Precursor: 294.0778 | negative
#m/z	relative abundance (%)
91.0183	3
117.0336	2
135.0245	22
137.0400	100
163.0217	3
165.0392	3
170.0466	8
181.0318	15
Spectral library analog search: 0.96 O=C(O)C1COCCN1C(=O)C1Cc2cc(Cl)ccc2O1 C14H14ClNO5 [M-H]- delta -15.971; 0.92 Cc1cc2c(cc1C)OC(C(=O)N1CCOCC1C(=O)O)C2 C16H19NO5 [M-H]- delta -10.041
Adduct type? [M-H]-
Monoisotopic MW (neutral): 295.0856
Formula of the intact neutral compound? C14H14FNO5
Top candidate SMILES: O=C(O)C1COCCN1C(=O)C1Cc2cc(F)ccc2O1
Instrument: Bruker timsTOF Pro 2
Collision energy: 40 eV
Collision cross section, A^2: 242.6
